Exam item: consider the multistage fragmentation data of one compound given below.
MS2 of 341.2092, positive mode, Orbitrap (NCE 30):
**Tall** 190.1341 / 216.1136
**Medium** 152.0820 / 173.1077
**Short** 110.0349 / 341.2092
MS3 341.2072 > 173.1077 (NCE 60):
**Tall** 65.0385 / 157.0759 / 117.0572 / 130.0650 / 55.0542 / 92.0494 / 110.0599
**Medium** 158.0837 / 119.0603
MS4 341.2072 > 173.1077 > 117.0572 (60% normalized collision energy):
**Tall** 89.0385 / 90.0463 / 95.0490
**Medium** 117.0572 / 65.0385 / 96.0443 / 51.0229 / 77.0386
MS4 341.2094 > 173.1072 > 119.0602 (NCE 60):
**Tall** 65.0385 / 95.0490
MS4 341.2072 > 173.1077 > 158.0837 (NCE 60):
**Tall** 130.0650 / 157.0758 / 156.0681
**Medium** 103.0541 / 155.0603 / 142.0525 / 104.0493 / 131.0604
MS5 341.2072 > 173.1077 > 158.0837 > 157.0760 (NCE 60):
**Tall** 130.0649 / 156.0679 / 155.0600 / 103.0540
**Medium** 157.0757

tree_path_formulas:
C18H25N6O+ -(C7H12N4O)-> C11H13N2+ -(C3H6N)-> C8H7N+
C18H25N6O+ -(C7H12N4O)-> C11H13N2+ -(C4H6)-> C7H7N2+
C18H25N6O+ -(C7H12N4O)-> C11H13N2+ -(CH3)-> C10H10N2+ -(H)-> C10H9N2+
- Ion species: [M+H]+
- State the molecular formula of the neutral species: C18H24N6O
- Output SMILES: CC(C)n1cc(NC(=O)N2Cc3ncccc3N3CCCC3C2)cn1
